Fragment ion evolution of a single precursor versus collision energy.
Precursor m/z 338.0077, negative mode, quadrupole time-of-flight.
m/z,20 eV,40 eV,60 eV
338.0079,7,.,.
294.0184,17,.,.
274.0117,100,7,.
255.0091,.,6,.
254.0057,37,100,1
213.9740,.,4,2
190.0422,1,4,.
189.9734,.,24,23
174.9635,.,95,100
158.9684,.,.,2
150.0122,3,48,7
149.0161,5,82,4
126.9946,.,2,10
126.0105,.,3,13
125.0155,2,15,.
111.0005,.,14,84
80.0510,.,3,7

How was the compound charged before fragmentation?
[M-H]-
What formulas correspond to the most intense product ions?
294.0184 C11H11ClF2NO2S-; 189.9734 C6H5ClNO2S-; 126.9946 C6H4ClO-; 111.0005 C6H4Cl-
Empirical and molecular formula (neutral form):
C12H12ClF2NO4S
Identify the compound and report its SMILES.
CC1(NS(=O)(=O)c2cc(Cl)ccc2C(=O)O)CC(F)(F)C1
